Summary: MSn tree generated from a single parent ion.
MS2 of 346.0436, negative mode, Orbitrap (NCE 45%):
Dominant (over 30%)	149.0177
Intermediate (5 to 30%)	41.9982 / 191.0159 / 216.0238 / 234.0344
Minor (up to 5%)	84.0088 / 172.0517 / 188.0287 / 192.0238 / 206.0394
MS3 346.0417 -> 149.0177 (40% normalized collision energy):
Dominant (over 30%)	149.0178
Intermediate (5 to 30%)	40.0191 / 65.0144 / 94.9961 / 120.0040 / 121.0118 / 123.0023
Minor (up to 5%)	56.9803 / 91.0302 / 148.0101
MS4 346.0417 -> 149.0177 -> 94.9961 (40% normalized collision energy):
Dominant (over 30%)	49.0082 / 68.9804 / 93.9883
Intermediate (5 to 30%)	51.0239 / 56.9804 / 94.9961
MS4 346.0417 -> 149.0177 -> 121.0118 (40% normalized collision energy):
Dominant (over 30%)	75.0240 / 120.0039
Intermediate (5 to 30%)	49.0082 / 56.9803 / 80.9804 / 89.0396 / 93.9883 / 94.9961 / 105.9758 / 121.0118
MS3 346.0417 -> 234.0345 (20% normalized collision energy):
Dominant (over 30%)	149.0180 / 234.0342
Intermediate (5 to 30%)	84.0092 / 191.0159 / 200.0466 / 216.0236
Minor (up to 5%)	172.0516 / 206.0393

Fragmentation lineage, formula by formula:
C16H13ClN3O2S- -(C9H8ClNO2)-> C7H5N2S- -(C2H2N2)-> C5H3S-
C16H13ClN3O2S- -(C9H8ClNO2)-> C7H5N2S- -(N2)-> C7H5S-
C16H13ClN3O2S- -(C6H5Cl)-> C10H8N3O2S-
- Precursor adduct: [M-H]-
- Top-ranked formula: C16H14ClN3O2S
- Structure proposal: O=C(NCC(O)c1cccc(Cl)c1)c1cn[nH]c1-c1ccsc1
